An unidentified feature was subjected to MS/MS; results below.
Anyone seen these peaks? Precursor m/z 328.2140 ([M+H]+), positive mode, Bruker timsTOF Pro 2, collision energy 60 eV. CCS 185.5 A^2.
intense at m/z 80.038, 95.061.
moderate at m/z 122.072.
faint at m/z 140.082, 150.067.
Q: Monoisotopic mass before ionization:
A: 327.2059
Q: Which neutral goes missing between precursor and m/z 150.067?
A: C11H18N2
Q: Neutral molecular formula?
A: C18H25N5O
Q: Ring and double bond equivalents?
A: 9
Q: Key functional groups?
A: amide; tertiary amine; aniline nitrogen; benzene ring
Q: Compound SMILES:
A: Cc1ccc(C(CNC(=O)c2cnc(N(C)C)cn2)N(C)C)cc1
